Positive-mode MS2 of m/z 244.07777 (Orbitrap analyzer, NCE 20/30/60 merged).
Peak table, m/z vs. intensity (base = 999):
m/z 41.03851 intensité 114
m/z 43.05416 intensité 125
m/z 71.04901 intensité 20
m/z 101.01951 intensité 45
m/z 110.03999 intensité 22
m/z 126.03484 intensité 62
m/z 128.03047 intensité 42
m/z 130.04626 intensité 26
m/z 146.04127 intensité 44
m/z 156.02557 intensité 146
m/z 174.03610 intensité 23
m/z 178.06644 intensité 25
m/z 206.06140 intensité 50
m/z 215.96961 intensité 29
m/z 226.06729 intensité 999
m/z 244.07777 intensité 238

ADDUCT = [M+H]+
FORMULA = C11H11F2NO3
SMILES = c1c(NC(=O)C(C)C)c(F)cc(F)c1C(=O)O
